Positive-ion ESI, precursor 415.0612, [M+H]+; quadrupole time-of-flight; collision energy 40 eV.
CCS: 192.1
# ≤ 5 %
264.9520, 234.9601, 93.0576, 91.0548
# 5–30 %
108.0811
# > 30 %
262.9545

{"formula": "C17H14ClF3N4OS", "smiles": "O=C(c1sc2cc(C(F)(F)F)ccc2c1Cl)N1CCCC(c2c[nH]nn2)C1"}
